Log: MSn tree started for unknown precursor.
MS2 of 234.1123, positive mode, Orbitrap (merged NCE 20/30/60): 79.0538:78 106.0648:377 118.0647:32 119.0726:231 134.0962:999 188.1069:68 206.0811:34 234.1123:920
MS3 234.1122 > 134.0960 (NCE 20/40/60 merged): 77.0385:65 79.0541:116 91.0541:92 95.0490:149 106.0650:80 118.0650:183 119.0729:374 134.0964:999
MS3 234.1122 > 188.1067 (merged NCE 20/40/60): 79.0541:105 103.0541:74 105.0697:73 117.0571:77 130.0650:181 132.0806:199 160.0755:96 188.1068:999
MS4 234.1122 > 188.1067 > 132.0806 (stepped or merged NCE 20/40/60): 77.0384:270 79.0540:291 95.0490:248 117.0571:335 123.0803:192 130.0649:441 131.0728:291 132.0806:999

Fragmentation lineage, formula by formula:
C13H16NO3+ -(C4H4O3)-> C9H12N+
C13H16NO3+ -(CH2O2)-> C12H14NO+ -(C3H4O)-> C9H10N+
1. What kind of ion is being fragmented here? [M+H]+
2. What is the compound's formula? C13H15NO3
3. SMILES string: c1cccc(N2CC(C(=O)O)CC2=O)c1CC
4. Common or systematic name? 1-(2-ethylphenyl)-5-oxopyrrolidine-3-carboxylic acid
